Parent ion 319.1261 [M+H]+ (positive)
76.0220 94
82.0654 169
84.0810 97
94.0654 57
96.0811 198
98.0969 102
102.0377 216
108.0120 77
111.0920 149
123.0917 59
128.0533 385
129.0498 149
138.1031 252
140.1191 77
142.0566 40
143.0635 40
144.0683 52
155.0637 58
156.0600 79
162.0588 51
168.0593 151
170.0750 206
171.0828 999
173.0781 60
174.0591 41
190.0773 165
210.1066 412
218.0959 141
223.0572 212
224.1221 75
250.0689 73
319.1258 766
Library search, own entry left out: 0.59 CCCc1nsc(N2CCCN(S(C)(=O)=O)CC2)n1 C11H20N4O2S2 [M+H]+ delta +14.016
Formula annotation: C12H22N4O2S2
Can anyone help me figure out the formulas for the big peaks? 210.1066 C10H16N3S+, 128.0533 C6H10NS+, 102.0377 C4H8NS+
Assign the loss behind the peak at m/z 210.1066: C2H7NO2S
Which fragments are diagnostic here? 84.0810 = tetrahydropyridinium (piperidine type)
Write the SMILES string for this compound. CC(C)c1nsc(N2CCCC(CNS(C)(=O)=O)C2)n1
Which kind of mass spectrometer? Bruker timsTOF Pro 2
Energy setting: 40 eV
CCS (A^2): 167.5
